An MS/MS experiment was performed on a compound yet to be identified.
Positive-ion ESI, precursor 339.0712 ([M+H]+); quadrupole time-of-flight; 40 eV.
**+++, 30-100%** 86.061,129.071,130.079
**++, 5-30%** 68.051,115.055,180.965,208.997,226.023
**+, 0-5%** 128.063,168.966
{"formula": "C15H19BrN2O2", "smiles": "c1ccc(C2(CNC(=O)C3CC(O)CN3)CC2)c(Br)c1", "name": "(2R,4S)-N-{[1-(2-bromophenyl)cyclopropyl]methyl}-4-hydroxypyrrolidine-2-carboxamide"}
